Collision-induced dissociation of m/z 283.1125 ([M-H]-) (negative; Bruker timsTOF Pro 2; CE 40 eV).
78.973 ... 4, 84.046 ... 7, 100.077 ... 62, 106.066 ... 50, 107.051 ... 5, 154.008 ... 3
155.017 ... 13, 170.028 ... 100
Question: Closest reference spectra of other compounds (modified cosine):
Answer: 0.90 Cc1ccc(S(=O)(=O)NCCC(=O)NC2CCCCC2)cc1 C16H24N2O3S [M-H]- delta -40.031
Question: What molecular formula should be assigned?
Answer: C13H20N2O3S
Question: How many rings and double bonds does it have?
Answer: 5
Question: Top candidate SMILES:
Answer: Cc1ccc(S(=O)(=O)NCCC(=O)NC(C)C)cc1
